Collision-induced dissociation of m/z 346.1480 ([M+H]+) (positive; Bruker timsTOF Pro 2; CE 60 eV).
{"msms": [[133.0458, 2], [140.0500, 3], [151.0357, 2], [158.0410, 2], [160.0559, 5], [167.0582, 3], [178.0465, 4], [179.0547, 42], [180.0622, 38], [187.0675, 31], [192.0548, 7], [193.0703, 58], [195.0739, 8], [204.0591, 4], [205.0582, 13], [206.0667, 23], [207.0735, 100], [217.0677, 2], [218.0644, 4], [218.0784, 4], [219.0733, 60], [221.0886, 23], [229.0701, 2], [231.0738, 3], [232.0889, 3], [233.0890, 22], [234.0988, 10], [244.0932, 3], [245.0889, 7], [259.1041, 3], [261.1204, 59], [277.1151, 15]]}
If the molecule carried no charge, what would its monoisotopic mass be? 345.1401
Which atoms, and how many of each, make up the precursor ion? C17H18F2N5O+
How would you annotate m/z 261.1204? C15H15F2N2+
Assign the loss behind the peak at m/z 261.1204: C2H3N3O
Formula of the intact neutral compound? C17H17F2N5O
Which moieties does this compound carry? alcohol; aniline nitrogen; benzene ring; pyridine; pyrrolidine; aryl fluoride
Chemical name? 1-(7,8-difluoro-2-methylquinolin-4-yl)-3-[(1H-1,2,3-triazol-1-yl)methyl]pyrrolidin-3-ol
What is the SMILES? Cc1cc(N2CCC(O)(Cn3ccnn3)C2)c2ccc(F)c(F)c2n1
